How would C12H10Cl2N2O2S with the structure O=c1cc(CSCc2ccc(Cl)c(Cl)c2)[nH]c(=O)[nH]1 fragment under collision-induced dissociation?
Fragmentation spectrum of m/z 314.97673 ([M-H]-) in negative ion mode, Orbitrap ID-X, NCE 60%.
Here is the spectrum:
Peak m/z:
41.99813, 82.02938, 125.03525
Height:
100, 12, 53
assignment:
CNO-, -, C5H5N2O2-
